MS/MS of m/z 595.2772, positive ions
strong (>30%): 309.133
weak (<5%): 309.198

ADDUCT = [2M+Na]+
FORMULA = C15H18N4O2
INSTRUMENT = Bruker timsTOF Pro 2
COLLISION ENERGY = 20 eV
CCS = 254.0
